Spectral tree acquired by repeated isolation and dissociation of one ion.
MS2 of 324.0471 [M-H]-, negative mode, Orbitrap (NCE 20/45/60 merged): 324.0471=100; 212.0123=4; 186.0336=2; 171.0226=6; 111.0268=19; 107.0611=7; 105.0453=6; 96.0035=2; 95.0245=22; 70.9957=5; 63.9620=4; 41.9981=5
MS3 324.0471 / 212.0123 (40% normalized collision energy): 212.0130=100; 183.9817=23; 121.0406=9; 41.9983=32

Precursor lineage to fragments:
C13H14N3O3S2-, minus C6H8S gives C7H6N3O3S-
FORMULA: C13H15N3O3S2
SMILES: c1(C(=O)NS(=O)(=O)c2cnc3n2CCC3)csc(C)c1C
